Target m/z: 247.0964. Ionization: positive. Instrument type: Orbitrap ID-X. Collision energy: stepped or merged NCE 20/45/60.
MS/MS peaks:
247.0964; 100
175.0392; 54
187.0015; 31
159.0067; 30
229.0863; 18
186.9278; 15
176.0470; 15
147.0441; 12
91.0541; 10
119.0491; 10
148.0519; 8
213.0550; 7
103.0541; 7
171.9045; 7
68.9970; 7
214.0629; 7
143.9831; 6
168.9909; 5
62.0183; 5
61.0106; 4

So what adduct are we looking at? [M+H]+. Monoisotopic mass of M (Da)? 246.0892. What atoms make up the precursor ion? C14H15O4+. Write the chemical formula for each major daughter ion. 229.0863 C14H13O3+, 176.0470 C10H8O3+, 175.0392 C10H7O3+. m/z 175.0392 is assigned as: C10H7O3+. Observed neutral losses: H2O (water) to 229.0863. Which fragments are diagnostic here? 91.0541 = benzyl/tropylium. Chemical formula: C14H14O4. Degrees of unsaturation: 8. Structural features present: alcohol, benzene ring. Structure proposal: CC(C)(O)C1Cc2cc3ccc(=O)oc3cc2O1. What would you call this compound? Marmesin. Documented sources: Angelica gigas, Angelica decursiva, Angelica dahurica and others.
